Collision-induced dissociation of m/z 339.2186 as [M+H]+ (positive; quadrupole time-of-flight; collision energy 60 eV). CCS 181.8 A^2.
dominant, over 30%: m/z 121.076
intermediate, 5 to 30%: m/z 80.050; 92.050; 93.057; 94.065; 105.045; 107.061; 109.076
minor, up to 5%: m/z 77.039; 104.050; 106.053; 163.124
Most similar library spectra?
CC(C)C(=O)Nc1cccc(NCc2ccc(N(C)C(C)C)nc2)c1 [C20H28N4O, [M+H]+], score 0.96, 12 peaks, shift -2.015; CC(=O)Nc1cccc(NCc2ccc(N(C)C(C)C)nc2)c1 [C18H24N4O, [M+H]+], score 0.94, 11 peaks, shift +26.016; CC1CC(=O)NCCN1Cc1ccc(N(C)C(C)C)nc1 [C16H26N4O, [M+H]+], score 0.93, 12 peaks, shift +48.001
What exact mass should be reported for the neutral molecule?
338.2107
Formulas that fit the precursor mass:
C17H35FOS2 (0.0 ppm), C20H26N4O (+2.0 ppm), C13H23FN10 (+6.5 ppm), C14H31ClN4O3 (+8.4 ppm), C13H31N4O4P (+9.0 ppm); 25 CHNOPSFCl formulas within 10 ppm
Neutral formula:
C20H26N4O
Precursor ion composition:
C20H27N4O+
What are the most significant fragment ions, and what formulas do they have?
121.076 C7H9N2+, 94.065 C6H8N+, 93.057 C6H7N+
Canonical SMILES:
CC(C)N(C)c1ccc(CNc2cccc(NC(=O)C3CC3)c2)cn1
